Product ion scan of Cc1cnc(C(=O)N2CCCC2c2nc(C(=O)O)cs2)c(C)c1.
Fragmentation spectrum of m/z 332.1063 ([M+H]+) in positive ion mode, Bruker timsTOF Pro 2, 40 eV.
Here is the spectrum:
106.0654 999 (C7H8N+); 134.0605 251 (C8H8NO+); 164.0176 136 (C8H6NOS+); 203.1172 72 (C12H15N2O+); 79.0536 72; 77.0384 48 (C6H5+)
